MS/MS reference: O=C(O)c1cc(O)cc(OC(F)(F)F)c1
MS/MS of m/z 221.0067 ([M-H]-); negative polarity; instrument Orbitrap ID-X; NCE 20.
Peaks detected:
strong (>30%): 84.990 91.018 221.006
medium (5-30%): 111.025 177.016
